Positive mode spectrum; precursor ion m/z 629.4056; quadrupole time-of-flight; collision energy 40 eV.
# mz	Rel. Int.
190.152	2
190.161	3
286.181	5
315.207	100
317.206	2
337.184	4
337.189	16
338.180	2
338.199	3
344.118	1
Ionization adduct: [2M+H]+. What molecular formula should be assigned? C19H26N2O2. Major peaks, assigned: 315.207 C19H27N2O2+; 286.181 C18H24NO2+. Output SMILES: Cc1ccc(CC2CCCN(C(=O)C3CCC(=O)NC3)C2)cc1. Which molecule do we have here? 5-{3-[(4-methylphenyl)methyl]piperidine-1-carbonyl}piperidin-2-one.
